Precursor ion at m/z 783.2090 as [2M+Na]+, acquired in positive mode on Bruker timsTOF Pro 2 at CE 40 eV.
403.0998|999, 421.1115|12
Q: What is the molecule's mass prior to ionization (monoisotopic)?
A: 380.1096
Q: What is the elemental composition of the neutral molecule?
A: C17H15F3N4O3
Q: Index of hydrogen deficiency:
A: 11
